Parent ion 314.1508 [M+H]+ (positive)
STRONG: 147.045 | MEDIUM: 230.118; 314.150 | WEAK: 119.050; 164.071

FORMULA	C17H19N3O3
FRAGMENTS	230.118 C14H16NO2+, 147.045 C9H7O2+, 119.050 C8H7O+
RDBE	10
SMILES	O=C(NC1CCCC1Oc1cn[nH]c1)c1ccc2c(c1)COC2
INSTRUMENT	Bruker timsTOF Pro 2
COLLISION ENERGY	20 eV
